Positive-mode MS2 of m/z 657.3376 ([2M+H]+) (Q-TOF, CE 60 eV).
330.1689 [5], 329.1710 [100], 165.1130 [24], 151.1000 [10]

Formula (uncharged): C16H20N6O2. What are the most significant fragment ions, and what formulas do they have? 329.1710 C16H21N6O2+; 165.1130 C8H13N4+. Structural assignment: CCc1nnc2n1CCN(CC(=O)Nc1oc(C)c(C)c1C#N)C2.
